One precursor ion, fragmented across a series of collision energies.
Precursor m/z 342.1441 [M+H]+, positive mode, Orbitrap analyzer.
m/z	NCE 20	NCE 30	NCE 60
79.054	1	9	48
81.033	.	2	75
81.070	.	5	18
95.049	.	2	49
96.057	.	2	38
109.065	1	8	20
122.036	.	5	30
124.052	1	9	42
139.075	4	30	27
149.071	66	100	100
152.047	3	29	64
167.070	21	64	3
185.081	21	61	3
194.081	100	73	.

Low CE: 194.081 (C10H12NO3+) most intense. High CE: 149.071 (C8H9N2O+) most intense.
Q: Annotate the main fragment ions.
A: 194.081 C10H12NO3+; 167.070 C9H11O3+; 152.047 C8H8O3+; 149.071 C8H9N2O+; 139.075 C8H11O2+; 124.052 C7H8O2+; 122.036 C7H6O2+; 109.065 C7H9O+
Q: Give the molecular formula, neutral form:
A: C18H19N3O4
Q: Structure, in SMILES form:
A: COc1cc(C=Nn2c(C)cc(C)c(C#N)c2=O)cc(OC)c1OC
